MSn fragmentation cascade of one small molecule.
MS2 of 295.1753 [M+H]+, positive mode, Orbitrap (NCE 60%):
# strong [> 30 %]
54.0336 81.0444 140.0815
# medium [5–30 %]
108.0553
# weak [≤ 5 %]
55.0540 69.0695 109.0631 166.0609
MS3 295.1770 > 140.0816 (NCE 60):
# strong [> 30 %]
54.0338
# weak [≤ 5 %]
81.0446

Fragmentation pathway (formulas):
C14H23N4O3+ -(C8H13NO2)-> C6H10N3O+
{"formula": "C14H22N4O3", "smiles": "COCc1cc(NC(=O)NC2CCOC(C)(C)C2)ncn1"}
